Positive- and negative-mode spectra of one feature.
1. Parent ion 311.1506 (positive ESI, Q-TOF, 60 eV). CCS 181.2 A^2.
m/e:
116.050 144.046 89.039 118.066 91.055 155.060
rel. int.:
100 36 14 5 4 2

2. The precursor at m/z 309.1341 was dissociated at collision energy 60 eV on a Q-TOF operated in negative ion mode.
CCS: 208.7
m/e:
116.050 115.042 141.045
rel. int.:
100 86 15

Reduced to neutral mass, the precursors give 310.1433 from 311.1506 as [M+H]+, 310.1414 from 309.1341 as [M-H]-.
{"formula": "C17H18N4O2", "fragments": "from the [M+H]+ precursor, 144.046 C9H6NO+; 118.066 C8H8N+; 116.050 C8H6N+", "smiles": "O=C(Nc1cnn(CC2CCCO2)c1)c1ccc2[nH]ccc2c1", "name": "N-{1-[(oxolan-2-yl)methyl]-1H-pyrazol-4-yl}-1H-indole-5-carboxamide"}
